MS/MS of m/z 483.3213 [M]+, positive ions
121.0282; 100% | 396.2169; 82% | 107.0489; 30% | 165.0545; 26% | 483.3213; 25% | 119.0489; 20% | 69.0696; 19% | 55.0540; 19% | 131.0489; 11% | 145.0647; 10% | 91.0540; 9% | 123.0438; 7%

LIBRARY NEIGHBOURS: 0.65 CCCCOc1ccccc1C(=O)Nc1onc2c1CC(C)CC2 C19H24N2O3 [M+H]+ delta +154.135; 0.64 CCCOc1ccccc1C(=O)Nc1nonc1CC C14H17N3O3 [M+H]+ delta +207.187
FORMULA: C29H43N2O4+
FRAGMENTS: 396.2169 C24H30NO4+, 121.0282 C7H5O2+, 119.0489 C8H7O+, 107.0489 C7H7O+, 69.0696 C5H9+
SMILES: CCCCCCCCOc1ccccc1C(=O)Nc1ccc(C(=O)OCC[N+](C)(CC)CC)cc1
NAME: Otilonium
INSTRUMENT: Orbitrap ID-X
COLLISION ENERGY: merged NCE 20/30/60
